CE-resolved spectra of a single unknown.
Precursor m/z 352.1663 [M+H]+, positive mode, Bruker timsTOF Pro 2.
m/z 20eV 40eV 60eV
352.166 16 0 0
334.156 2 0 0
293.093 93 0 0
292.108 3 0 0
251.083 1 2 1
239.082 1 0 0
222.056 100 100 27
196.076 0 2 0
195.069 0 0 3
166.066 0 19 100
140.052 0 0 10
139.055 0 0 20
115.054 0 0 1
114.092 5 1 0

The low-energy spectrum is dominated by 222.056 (C14H8NO2+), the high-energy spectrum by 166.066 (C12H8N+).
FRAGMENTS: 293.093 C17H13N2O3+, 222.056 C14H8NO2+, 166.066 C12H8N+
FORMULA: C20H21N3O3
SMILES: CC(C)NC(=O)CCNC(=O)c1ccc2nc(-c3ccccc3)oc2c1
NAME: 3-[(2-phenyl-1,3-benzoxazol-6-yl)formamido]-N-(propan-2-yl)propanamide
